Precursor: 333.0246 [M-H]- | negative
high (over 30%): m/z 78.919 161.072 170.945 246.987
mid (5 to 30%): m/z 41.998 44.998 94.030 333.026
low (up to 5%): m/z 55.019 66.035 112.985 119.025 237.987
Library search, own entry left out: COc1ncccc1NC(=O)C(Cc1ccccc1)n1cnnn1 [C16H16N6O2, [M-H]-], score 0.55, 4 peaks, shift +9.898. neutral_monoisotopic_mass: 334.0317. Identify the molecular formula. C15H15BrN2O2. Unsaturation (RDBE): 9. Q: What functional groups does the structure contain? amide, benzene ring, pyridine, aryl bromide. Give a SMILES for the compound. CC(C)(Oc1ccc(Br)cc1)C(=O)Nc1cccnc1. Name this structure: 2-(4-bromophenoxy)-2-methyl-N-(3-pyridinyl)propanamide. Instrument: Orbitrap ID-X, MSn scans merged into one pseudo-MS2. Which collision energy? stepped or merged NCE 20/30/40/60.
